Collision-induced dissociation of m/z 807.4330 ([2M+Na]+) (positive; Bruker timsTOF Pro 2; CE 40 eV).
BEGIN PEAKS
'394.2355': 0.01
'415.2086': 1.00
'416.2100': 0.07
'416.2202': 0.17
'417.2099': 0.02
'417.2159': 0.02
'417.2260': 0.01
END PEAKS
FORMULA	C23H28N4O2
PRECURSOR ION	C46H56N8NaO4+
